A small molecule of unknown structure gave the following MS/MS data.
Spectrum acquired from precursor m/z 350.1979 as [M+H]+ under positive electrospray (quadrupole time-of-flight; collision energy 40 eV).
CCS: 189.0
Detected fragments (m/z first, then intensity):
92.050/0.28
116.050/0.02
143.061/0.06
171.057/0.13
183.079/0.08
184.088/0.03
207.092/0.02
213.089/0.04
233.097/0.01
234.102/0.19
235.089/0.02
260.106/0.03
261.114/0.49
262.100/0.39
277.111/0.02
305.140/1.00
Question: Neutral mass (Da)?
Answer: 349.1903
Question: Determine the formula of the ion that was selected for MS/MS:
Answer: C20H24N5O+
Question: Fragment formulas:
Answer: 305.140 C18H17N4O+, 262.100 C16H12N3O+, 261.114 C16H13N4+
Question: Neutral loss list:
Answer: C2H7N (dimethylamine or ethylamine) to 305.140
Question: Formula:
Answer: C20H23N5O
Question: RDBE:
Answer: 12
Question: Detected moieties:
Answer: amide, tertiary amine, benzene ring, pyridine, pyrazole
Question: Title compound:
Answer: N-[2-(dimethylamino)ethyl]-3-(1H-pyrazol-1-yl)-N-[(pyridin-4-yl)methyl]benzamide
Question: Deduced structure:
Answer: CN(C)CCN(Cc1ccncc1)C(=O)c1cccc(-n2cccn2)c1
